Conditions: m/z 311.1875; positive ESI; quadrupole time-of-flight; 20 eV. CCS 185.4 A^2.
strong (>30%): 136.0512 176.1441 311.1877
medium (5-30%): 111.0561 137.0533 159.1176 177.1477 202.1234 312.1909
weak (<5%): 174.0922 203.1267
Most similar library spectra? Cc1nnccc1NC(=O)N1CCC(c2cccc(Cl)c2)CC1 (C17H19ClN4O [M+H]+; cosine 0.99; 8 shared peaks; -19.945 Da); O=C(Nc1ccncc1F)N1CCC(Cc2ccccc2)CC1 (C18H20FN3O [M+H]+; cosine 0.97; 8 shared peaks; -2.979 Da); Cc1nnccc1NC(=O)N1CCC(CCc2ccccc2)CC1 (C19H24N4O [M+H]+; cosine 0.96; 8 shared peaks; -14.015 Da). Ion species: [M+H]+. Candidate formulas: C18H22N4O (+2.8 ppm), C14H30O5S (-3.8 ppm), C16H32Cl2O (-9.0 ppm); 23 CHNOPSFCl formulas within 10 ppm. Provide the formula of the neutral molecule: C18H22N4O. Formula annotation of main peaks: 202.1234 C13H16NO+; 176.1441 C12H18N+; 136.0512 C6H6N3O+. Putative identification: 4-(2-methylphenyl)-N-(3-methylpyridazin-4-yl)piperidine-1-carboxamide. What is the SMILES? Cc1ccccc1C1CCN(C(=O)Nc2ccnnc2C)CC1.
